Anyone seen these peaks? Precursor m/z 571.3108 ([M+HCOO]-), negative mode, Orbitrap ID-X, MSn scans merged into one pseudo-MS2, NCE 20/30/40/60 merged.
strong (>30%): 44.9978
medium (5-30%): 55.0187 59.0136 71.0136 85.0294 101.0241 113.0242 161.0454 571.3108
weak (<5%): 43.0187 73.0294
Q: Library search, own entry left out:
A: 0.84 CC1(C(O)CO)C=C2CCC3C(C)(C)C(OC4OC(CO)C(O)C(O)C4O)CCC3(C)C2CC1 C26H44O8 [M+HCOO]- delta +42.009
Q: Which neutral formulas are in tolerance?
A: C21H43FN6O8 (-0.1 ppm), C26H52Cl2N2O2S (-0.1 ppm), C28H46O9 (-3.0 ppm), C25H49ClFN2O4P (+4.5 ppm), C19H42F4N6O6 (+4.6 ppm); 79 CHNOPSFCl formulas within 5 ppm
Q: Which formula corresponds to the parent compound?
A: C28H46O9
Q: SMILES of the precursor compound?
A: C1CC2=CC(C)(C(COC3OC(CO)C(O)C(O)C3O)OC(C)=O)CCC2C2(C)CCC(O)C(C)(C)C12
